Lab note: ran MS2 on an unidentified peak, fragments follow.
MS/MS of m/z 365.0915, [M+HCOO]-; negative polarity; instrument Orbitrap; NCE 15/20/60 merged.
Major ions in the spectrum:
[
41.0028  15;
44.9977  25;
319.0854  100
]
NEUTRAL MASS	320.0928
PRECURSOR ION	C17H18ClN2O5-
FRAGMENTS	319.0854 C16H16ClN2O3-; 41.0028 C2HO-
NEUTRAL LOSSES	CH2O2 (formic acid from the adduct) to 319.0854
FORMULA	C16H17ClN2O3
RDBE	9
GROUPS	amide; benzene ring; aryl chloride
SMILES	n1oc(C(=O)NC2(C)CCOCC2)cc1-c1cccc(Cl)c1
